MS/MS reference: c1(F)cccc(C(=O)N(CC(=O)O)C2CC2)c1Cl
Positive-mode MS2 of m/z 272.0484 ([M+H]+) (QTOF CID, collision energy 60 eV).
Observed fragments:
{128.9905, 100} [C6H3ClF+] {108.9842, 57} [C6H2Cl+] {156.9959, 13} {74.0156, 12} [C6H2+] {156.9854, 11} [C7H3ClFO+] {93.0139, 7} [C6H2F+] {94.0218, 4} [C6H3F+] {73.0075, 2} [C6H+]
Ion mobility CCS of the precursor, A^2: 150.5
